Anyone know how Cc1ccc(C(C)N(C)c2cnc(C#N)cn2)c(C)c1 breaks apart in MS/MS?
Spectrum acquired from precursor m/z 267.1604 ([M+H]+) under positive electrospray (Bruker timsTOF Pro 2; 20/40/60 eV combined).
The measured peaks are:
# s > 30 %
133.1020 [C10H13+] 135.0671 [C6H7N4+]
# m 5–30 %
105.0707 [C8H9+] 91.0551 [C7H7+] 117.0707 [C9H9+] 131.0863 [C10H11+] 115.0551 [C9H7+] 94.0409 118.0782 [C9H10+]
# w ≤ 5 %
77.0394 [C6H5+] 107.0485 [C5H5N3+] 106.0407 [C5H4N3+]
